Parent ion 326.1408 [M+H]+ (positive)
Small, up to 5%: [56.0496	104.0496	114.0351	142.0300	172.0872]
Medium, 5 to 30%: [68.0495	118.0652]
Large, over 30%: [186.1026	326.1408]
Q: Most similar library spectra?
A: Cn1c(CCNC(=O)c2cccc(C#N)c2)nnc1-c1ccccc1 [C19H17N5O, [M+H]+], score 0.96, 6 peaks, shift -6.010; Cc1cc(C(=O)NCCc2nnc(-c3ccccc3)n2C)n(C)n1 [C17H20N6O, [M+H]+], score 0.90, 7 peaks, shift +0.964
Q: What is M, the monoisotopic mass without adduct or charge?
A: 325.1339
Q: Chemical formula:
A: C17H16FN5O
Q: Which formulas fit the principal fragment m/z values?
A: 186.1026 C11H12N3+
Q: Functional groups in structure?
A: amide, benzene ring, pyridine, aryl fluoride
Q: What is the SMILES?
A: c1cc(C(=O)NCCc2nnc(-c3ccccc3)n2C)ncc1F
Q: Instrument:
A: Orbitrap ID-X
Q: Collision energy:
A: merged NCE 20/30/45/60
